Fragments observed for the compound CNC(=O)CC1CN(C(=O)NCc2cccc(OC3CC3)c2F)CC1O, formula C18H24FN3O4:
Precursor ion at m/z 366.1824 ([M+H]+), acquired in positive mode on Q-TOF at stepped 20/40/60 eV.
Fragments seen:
366.183 [157] C18H25FN3O4+
349.161 [33]
348.172 [51] C18H23FN3O3+
323.177 [33]
185.093 [418]
165.072 [68] C10H10FO+
159.114 [999] C7H15N2O2+
141.103 [63] C7H13N2O+
128.071 [156] C6H10NO2+
124.076 [38] C7H10NO+
115.055 [34]
110.061 [154]
109.046 [22] C7H6F+
98.061 [56] C5H8NO+
92.051 [21]
82.066 [83] C5H8N+
74.061 [27] C3H8NO+
68.050 [35] C4H6N+
CCS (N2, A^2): 186.9
